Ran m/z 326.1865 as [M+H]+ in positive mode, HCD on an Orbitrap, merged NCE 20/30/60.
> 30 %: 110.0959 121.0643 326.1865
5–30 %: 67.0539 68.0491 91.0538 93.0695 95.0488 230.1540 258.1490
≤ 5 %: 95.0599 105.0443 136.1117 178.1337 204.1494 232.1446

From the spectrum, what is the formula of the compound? C19H23N3O2
Identify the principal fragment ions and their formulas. 258.1490 C16H20NO2+; 230.1540 C15H20NO+; 121.0643 C8H9O+; 110.0959 C7H12N+; 95.0488 C6H7O+; 93.0695 C7H9+; 68.0491 C4H6N+; 67.0539 C5H7+
Output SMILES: CC(Oc1ccccc1)C(=O)N1C2CCC1CC(n1cccn1)C2
